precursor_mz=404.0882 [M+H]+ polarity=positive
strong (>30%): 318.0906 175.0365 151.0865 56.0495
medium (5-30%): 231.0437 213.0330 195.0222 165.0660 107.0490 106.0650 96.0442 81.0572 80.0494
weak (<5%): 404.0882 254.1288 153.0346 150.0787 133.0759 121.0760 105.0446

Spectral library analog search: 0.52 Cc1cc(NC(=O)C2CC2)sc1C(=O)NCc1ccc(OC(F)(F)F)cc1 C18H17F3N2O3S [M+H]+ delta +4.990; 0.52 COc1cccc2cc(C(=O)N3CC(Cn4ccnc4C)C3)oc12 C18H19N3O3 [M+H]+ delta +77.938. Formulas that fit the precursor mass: C13H21Cl2F2N5OS (-0.7 ppm), C16H16F3N3O4S (-1.1 ppm), C23H18NO2PS (+3.3 ppm); 100 CHNOPSFCl formulas within 5 ppm. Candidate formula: C16H16F3N3O4S. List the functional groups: lactam, sulfonamide, benzene ring, trifluoromethyl. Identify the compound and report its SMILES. O=C1NCCCn2cc(S(=O)(=O)NCc3ccc(OC(F)(F)F)cc3)cc21. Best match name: 1-OXO-N-{[4-(TRIFLUOROMETHOXY)PHENYL]METHYL}-1H,2H,3H,4H,5H-PYRROLO[1,2-A][1,4]DIAZEPINE-8-SULFONAMIDE. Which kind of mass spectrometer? Orbitrap ID-X. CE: NCE 45.
